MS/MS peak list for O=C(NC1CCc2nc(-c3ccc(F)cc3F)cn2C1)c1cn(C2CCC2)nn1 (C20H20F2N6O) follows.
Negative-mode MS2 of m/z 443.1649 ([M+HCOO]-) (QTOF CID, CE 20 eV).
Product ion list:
{"mz": [137.0713, 272.0998, 369.1525, 397.1587], "RelativeIntensity": [5, 3, 64, 100], "ann": ["", "", "", "C20H19F2N6O-"]}
CCS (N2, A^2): 213.4
